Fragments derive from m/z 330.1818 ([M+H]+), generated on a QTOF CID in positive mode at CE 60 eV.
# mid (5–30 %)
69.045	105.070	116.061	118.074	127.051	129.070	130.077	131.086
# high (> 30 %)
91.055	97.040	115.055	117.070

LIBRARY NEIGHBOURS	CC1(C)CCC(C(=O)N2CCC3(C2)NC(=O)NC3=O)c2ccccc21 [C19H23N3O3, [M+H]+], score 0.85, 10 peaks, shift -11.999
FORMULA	C18H23N3O3
PRECURSOR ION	C18H24N3O3+
DIAGNOSTIC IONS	91.055 = benzyl/tropylium
RDBE	9
SMILES	C(=O)(COCc1nc(C)no1)N1C(C)CC(c2ccccc2)C1C
NAME	1-(2,5-dimethyl-3-phenylpyrrolidin-1-yl)-2-[(3-methyl-1,2,4-oxadiazol-5-yl)methoxy]ethan-1-one
